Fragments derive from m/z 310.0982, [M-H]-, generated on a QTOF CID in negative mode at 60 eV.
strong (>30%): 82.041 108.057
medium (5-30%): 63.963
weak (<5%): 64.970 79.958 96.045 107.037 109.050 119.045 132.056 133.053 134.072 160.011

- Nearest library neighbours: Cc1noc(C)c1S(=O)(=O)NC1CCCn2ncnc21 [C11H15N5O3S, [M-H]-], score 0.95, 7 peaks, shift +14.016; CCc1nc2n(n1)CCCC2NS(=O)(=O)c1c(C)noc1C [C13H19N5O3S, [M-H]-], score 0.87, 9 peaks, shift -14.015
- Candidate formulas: C12H17N5O3S (+0.9 ppm), C9H15F2N5O5 (+4.3 ppm), C12H20ClF2N3S (+6.5 ppm), C8H19ClN7O2P (+9.1 ppm), C12H22FNO3S2 (+9.5 ppm); 42 CHNOPSFCl formulas within 10 ppm
- Molecular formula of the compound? C12H17N5O3S
- Assign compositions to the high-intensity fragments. 134.072 C7H8N3-; 108.057 C5H6N3-; 96.045 C5H6NO-; 82.041 C3H4N3-; 63.963 O2S-
- If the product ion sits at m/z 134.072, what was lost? C5H8N2O3S
- Structural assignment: Cc1nc2n(n1)CCCC2NS(=O)(=O)c1c(C)noc1C
- What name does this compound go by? 3,5-dimethyl-N-{2-methyl-5H,6H,7H,8H-[1,2,4]triazolo[1,5-a]pyridin-8-yl}-1,2-oxazole-4-sulfonamide
